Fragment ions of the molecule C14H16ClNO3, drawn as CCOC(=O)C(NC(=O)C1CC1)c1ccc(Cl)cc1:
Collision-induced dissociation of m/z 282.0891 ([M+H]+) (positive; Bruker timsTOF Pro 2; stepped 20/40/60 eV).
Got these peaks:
{"mz_array": [69.0341, 77.0395, 113.0160, 125.0160, 140.0271, 169.0061, 169.0424, 197.0372, 208.0533, 214.0639],
 "intensity_array": [4, 13, 16, 47, 100, 10, 17, 42, 44, 11],
 "annotation": ["C4H5O+", "C6H5+", "C6H6Cl+", "C7H6Cl+", "C7H7ClN+", "C8H6ClO2+", "C9H10ClO+", "C10H10ClO2+", "C11H11ClNO+", "C10H13ClNO2+"]}
